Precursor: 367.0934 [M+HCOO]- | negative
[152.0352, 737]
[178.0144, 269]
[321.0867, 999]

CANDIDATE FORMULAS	C18H14N2O4 (-0.5 ppm), C10H16ClFN6O3 (-1.4 ppm), C12H20Cl2N4O2 (-3.5 ppm), C10H19Cl2F3N4 (+4.1 ppm); 36 CHNOPSFCl formulas within 5 ppm
FORMULA	C18H14N2O4
FRAGMENTS	321.0867 C18H13N2O4-, 178.0144 C8H4NO4-, 152.0352 C7H6NO3-
SMILES	C(=O)(Nc1cc(O)cc(C(=O)O)c1)Nc1ccc2ccccc2c1
NAME	FzM1.8
INSTRUMENT	Orbitrap ID-X
COLLISION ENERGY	NCE 15%
